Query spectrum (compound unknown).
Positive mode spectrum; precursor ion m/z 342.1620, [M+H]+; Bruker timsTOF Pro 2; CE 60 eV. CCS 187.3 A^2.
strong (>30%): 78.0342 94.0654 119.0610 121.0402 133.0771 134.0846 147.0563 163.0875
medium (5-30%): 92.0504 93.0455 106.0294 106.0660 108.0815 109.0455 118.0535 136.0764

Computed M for [M+H]+: 342.1620 - 1.0073 = 341.1547
Accurate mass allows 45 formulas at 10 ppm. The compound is C19H20FN3O2 (+2.3 ppm, 11 rings plus double bonds).
Major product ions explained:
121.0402 C6H5N2O+, loss of C13H16FNO
109.0455 C7H6F+, loss of C12H15N3O2; fluorobenzyl
78.0342 C5H4N+, loss of C14H17FN2O2
Cleaved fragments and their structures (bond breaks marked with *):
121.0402 *Nc1ccc(C(*)=O)cn1
109.0455 *C(*)c1ccc(F)cc1
78.0342 *c1ccc(*)nc1
Confirmed: O=C(c1ccc(NC2CC2)nc1)N1CCOC(c2ccc(F)cc2)C1 (C19H20FN3O2).
